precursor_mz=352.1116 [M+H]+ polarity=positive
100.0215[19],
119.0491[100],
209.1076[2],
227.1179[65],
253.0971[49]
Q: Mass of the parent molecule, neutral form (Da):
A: 351.1041
Q: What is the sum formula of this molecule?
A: C19H17N3O2S
Q: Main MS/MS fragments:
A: 253.0971 C15H13N2O2+, 227.1179 C14H15N2O+, 119.0491 C8H7O+, 100.0215 C4H6NS+
Q: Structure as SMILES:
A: Cc1ccccc1C(=O)Nc1ccccc1NC(=O)Nc1cccs1
Q: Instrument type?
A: Orbitrap ID-X
Q: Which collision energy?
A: 15% (normalized)
